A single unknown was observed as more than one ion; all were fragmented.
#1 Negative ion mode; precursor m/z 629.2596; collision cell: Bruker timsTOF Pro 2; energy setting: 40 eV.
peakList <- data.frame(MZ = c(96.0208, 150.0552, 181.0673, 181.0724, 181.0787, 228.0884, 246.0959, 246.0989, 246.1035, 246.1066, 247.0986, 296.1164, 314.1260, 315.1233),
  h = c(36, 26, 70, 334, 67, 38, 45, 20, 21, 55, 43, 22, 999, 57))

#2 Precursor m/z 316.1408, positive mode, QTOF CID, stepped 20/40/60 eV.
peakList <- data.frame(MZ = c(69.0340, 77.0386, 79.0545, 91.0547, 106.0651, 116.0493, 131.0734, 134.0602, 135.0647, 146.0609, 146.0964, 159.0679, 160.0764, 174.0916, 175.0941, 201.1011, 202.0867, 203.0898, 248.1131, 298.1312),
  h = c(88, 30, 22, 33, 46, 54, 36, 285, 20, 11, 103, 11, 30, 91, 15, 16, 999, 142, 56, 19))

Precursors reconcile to 315.1334 from 629.2596 as [2M-H]-; 315.1335 from 316.1408 as [M+H]+.
Q: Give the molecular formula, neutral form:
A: C15H17N5O3
Q: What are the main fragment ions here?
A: from the [M+H]+ precursor, 202.0867 C12H12NO2+, 174.0916 C11H12NO+, 146.0964 C10H12N+, 134.0602 C8H8NO+, 69.0340 C4H5O+
Q: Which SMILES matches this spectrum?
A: CN(C(=O)C1CC1)c1ccccc1C(=O)NCc1n[nH]c(=O)[nH]1
